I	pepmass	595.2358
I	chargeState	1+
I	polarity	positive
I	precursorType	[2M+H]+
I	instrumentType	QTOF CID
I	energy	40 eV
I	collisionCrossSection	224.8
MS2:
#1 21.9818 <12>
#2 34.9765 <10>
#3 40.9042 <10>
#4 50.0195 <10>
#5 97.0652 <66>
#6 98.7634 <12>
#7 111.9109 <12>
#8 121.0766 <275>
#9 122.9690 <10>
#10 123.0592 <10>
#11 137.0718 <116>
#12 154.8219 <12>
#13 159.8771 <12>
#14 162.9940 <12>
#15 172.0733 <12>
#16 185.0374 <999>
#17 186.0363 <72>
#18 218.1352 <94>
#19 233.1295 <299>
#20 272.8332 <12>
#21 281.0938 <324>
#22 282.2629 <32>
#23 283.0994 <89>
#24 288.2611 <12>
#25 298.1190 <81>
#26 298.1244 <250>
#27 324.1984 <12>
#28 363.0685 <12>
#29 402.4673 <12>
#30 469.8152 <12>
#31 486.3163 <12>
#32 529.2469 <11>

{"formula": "C13H19N3O3S", "smiles": "CNc1ccc(S(N)(=O)=O)cc1NC(=O)C1CC1(C)C"}
